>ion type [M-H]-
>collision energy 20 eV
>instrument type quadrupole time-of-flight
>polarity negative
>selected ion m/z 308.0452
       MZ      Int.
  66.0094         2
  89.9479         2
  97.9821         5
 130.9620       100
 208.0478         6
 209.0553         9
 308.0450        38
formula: C12H12FN5S2
smiles: CCn1c(CSc2nnc(N)s2)nc2cc(F)ccc21
